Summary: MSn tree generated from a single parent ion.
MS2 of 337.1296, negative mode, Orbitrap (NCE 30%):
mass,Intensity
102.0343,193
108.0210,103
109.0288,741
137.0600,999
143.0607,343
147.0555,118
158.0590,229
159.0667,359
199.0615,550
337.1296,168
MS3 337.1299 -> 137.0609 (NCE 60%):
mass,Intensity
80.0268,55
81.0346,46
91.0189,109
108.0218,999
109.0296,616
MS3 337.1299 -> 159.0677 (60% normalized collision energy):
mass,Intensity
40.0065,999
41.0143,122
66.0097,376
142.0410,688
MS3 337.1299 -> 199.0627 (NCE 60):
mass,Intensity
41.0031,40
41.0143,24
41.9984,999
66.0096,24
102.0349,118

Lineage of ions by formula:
C18H17N4O3- -(C10H8N4O)-> C8H9O2-
C18H17N4O3- -(C10H10O3)-> C8H7N4-
C18H17N4O3- -(C8H10O2)-> C10H7N4O-
Adduct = [M-H]-
Formula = C18H18N4O3
Smiles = CCOc1ccccc1OCC(=O)NN=C1N=C(N)c2ccccc21
